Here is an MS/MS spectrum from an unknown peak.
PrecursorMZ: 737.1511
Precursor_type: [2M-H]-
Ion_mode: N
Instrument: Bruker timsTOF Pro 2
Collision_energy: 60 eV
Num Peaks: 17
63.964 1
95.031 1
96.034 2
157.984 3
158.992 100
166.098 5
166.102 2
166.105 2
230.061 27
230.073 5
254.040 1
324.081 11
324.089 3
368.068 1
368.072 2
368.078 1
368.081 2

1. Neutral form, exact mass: 369.0795
2. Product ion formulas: 230.061 C8H12N3O3S-; 166.098 C8H12N3O-; 158.992 C6H4FO2S-
3. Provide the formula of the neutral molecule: C15H16FN3O5S
4. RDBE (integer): 9
5. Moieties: carboxylic acid, sulfonamide, benzene ring, pyrazole, aryl fluoride
6. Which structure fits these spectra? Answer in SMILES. Cc1c(NS(=O)(=O)c2cc(F)cc(C(=O)O)c2)cnn1C1CCOC1
